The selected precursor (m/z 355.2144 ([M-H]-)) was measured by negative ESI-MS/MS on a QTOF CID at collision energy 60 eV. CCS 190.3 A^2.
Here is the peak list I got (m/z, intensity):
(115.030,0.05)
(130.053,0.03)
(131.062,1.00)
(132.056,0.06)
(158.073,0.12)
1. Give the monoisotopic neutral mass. 356.2212
2. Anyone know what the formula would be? C20H28N4O2
3. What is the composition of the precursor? C20H27N4O2-
4. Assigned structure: Cc1cccc2[nH]c(CNC(=O)N3CCCC(C4CCCCO4)C3)nc12
